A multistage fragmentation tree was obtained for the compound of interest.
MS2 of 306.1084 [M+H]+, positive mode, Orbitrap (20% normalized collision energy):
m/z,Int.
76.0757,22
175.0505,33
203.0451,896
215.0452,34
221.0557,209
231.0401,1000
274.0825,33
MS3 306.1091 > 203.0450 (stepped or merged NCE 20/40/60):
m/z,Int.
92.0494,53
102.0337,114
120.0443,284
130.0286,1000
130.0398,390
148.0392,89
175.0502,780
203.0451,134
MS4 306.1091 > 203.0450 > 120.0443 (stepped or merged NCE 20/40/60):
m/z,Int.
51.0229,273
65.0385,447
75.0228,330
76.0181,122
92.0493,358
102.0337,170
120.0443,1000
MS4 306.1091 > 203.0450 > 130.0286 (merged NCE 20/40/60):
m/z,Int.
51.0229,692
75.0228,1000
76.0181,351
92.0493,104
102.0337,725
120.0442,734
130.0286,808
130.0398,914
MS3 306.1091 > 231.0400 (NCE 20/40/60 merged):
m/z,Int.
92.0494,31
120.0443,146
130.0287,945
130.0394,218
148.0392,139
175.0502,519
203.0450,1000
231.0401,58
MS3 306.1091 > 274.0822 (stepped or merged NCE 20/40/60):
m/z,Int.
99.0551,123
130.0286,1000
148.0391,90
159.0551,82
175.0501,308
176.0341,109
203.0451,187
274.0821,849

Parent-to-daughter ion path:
C14H16N3O5+ -(C4H9NO2)-> C10H7N2O3+ -(C2H3NO2)-> C8H4NO+
C14H16N3O5+ -(C3H9NO)-> C11H7N2O4+
C14H16N3O5+ -(CH4O)-> C13H12N3O4+
Question: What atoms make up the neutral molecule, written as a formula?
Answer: C14H15N3O5
Question: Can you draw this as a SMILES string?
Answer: COCCNC(=O)Cn1nc(C(=O)O)c2ccccc2c1=O
